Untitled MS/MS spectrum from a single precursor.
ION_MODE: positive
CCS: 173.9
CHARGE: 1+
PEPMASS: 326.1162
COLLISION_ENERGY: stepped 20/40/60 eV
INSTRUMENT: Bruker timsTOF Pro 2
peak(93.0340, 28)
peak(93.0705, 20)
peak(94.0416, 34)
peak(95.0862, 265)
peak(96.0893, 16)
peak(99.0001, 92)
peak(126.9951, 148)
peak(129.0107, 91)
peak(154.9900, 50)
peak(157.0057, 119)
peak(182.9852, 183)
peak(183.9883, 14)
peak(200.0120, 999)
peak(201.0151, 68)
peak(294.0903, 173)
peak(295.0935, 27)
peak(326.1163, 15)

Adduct [M+H]+ -> M = 326.1162 - 1.0073 = 325.1089 Da
formula_candidates=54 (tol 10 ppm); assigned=C16H20ClNO4; error=+2.6 ppm; rdbe=7
Fragment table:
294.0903 C15H17ClNO3+, loss of methanol (CH4O)
200.0120 C8H7ClNO3+, loss of C8H14O
182.9852 C8H4ClO3+, loss of C8H17NO
157.0057 C7H6ClO2+, loss of C9H15NO2
126.9951 C6H4ClO+, loss of C10H17NO3
99.0001 C5H4Cl+, loss of C11H17NO4
95.0862 C7H11+, loss of C9H10ClNO4
Fragment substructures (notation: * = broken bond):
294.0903 *CCC1(NC(=O)c2cc(Cl)c3c(c2)OCO3)CCCC1
200.0120 *NC(=O)c1cc(Cl)c2c(c1)OCO2
182.9852 *C(=O)c1cc(Cl)c2c(c1)OCO2
157.0057 *c1cc(Cl)c2c(c1)OCO2
Verdict: COCCC1(NC(=O)c2cc(Cl)c3c(c2)OCO3)CCCC1 (formula C16H20ClNO4).
